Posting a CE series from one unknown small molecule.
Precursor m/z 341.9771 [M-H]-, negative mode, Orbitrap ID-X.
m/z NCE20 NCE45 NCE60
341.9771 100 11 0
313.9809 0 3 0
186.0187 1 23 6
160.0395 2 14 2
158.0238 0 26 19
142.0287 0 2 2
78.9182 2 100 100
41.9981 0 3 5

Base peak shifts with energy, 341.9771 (C16H9BrNO3-) first, then 78.9182 (Br-) at the top of the ramp.
- Annotate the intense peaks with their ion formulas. 186.0187 C10H4NO3-, 160.0395 C9H6NO2-, 158.0238 C9H4NO2-, 78.9182 Br-
- Chemical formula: C16H10BrNO3
- Output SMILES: O=C(Nc1ccc2oc(=O)ccc2c1)c1cccc(Br)c1
- What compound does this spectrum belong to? 3-bromo-N-(2-oxo-2H-chromen-6-yl)benzamide
